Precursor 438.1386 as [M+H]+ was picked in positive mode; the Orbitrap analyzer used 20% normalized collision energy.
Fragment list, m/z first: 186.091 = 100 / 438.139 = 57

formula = C24H23NO5S
fragments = 186.091 C12H12NO+
class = Azoles / Oxazoles
smiles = COC(Cc1ccc(OCCc2nc(-c3ccccc3)oc2C)c2ccsc12)C(=O)O
name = Aleglitazar
